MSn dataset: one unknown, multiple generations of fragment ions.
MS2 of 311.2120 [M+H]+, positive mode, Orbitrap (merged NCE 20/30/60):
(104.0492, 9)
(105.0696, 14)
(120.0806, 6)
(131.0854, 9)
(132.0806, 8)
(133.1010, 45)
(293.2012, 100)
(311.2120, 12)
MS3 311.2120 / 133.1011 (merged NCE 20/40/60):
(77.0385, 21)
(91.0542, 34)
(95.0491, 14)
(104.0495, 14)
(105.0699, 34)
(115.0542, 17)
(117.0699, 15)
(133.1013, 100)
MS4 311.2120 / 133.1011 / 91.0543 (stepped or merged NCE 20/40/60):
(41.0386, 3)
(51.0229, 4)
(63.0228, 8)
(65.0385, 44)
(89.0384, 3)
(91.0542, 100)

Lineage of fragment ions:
C20H27N2O+, minus C10H14N2O gives C10H13+, minus C3H6 gives C7H7+
FORMULA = C20H26N2O
NAME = 1-(2,4-DIMETHYLPHENYL)-2-(4-PHENYLPIPERAZIN-1-YL)ETHAN-1-OL
SMILES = Cc1ccc(C(O)CN2CCN(c3ccccc3)CC2)c(C)c1
